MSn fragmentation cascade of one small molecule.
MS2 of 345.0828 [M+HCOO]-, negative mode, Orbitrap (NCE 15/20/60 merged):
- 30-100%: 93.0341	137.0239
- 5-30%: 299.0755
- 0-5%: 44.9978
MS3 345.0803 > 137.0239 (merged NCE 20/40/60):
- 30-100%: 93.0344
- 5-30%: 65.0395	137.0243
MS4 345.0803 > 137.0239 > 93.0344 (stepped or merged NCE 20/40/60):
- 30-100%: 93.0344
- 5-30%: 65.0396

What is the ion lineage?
C14H17O10- -(C7H12O7)-> C7H5O3- -(CO2)-> C6H5O-
FORMULA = C13H16O8
NP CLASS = Shikimates and Phenylpropanoids / Phenolic acids (C6-C1)
SMILES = O=C(O)c1ccc(OC2OC(CO)C(O)C(O)C2O)cc1
NAME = 4-(beta-D-glucosyloxy)benzoic acid
